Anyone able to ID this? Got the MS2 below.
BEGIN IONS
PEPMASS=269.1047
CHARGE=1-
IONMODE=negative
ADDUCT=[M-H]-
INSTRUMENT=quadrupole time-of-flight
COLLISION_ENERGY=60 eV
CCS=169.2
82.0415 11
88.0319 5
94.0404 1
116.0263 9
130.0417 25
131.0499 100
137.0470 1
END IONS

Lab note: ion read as [M-H]-, so M = 269.1047 + 1.0073 = 270.1120 Da.
23 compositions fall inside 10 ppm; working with C14H14N4O2 (+1.1 ppm; RDBE 10).
Major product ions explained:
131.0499 C9H7O-, loss of C5H6N4O
88.0319 C7H4-, loss of C7H9N4O2
82.0415 C3H4N3-, loss of C11H9NO2
Identified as Cc1ccc2oc(C(=O)NCCc3nnc[nH]3)cc2c1 (molecular formula C14H14N4O2).
